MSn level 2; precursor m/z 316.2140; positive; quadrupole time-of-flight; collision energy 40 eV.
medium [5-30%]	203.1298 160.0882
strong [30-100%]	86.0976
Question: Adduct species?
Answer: [M+H]+
Question: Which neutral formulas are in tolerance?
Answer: C14H26FN5O2 (-1.0 ppm), C17H25N5O (+2.6 ppm), C14H29N5OS (-8.1 ppm); 10 CHNOPSFCl formulas within 10 ppm
Question: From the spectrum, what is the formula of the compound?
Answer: C17H25N5O
Question: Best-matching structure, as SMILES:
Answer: CC(C)N(C)CC(=O)N1CCN(c2cccc3[nH]ncc23)CC1
Question: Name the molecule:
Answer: 1-[4-(1H-indazol-4-yl)piperazin-1-yl]-2-[methyl(propan-2-yl)amino]ethan-1-one
